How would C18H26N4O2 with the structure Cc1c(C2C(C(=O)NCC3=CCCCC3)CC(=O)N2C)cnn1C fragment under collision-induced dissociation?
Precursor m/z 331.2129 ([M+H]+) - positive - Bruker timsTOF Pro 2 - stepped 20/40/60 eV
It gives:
{331.213, 100}
{135.092, 84}
{220.108, 61}
{98.060, 50}
{194.129, 44}
{192.113, 33}
{161.072, 29}
{95.086, 27}
{133.076, 24}
{163.087, 20}
{300.171, 19}
{138.103, 17}
